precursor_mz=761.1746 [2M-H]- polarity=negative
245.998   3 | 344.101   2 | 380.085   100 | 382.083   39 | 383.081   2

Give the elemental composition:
C17H20ClN3O3S
Ring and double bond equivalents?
9
Proposed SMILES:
CC1Cc2cc(S(=O)(=O)NCC3CCc4nccn4C3)cc(Cl)c2O1
Instrument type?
Bruker timsTOF Pro 2
CE:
60 eV
Collision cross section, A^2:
266.2
